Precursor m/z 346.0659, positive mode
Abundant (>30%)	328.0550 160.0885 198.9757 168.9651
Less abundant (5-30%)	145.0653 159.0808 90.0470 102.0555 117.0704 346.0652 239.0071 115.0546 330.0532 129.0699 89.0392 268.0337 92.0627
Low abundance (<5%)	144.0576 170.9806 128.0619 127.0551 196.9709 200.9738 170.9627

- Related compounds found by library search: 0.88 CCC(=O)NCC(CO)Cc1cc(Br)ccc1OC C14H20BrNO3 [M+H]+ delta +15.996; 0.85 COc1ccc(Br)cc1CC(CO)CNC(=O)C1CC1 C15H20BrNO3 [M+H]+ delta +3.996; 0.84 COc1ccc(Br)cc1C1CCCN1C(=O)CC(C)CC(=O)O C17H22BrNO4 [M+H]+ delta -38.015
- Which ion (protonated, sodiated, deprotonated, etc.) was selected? [M+H]+
- Neutral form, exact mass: 345.0576
- Predicted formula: C14H20BrNO4
- Precursor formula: C14H21BrNO4+
- Assign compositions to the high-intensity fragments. 328.0550 C14H19BrNO3+; 198.9757 C8H8BrO+; 168.9651 C7H6Br+; 160.0885 C11H12O+; 145.0653 C10H9O+
- Translate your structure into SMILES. COCC(=O)NCC(CO)Cc1cc(Br)ccc1OC
- Exam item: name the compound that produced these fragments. N-{2-[(5-bromo-2-methoxyphenyl)methyl]-3-hydroxypropyl}-2-methoxyacetamide
- Which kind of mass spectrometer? Bruker timsTOF Pro 2
- CE: 20/40/60 eV combined
- Collision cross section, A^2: 170.2
